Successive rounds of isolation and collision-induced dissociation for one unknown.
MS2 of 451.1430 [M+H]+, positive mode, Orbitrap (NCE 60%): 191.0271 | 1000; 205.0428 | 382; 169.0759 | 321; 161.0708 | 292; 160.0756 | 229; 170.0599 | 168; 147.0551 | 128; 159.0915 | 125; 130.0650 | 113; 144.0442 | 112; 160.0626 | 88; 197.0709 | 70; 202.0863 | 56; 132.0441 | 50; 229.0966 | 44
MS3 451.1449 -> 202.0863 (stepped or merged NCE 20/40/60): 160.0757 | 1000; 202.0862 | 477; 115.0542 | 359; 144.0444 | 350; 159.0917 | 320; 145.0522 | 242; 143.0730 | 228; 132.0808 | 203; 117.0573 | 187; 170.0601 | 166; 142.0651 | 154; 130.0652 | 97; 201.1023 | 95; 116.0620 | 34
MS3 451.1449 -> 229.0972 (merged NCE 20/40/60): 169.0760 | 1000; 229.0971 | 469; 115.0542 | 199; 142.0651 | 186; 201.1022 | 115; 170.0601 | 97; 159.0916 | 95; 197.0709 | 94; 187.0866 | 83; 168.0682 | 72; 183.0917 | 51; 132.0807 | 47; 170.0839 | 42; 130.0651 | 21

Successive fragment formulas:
C23H23N4O4S+ -(C11H11N3O2S)-> C12H12NO2+
C23H23N4O4S+ -(C10H10N2O2S)-> C13H13N2O2+
Q: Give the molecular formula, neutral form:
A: C23H22N4O4S
Q: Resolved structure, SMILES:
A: COC(=O)C(Cc1c[nH]c2ccccc12)NC(=O)CSCc1nc(=O)c2ccccc2[nH]1
Q: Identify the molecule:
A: methyl rac-(2S)-3-(1H-indol-3-yl)-2-[[2-[(4-oxo-3H-quinazolin-2-yl)methylsulfanyl]acetyl]amino]propanoate
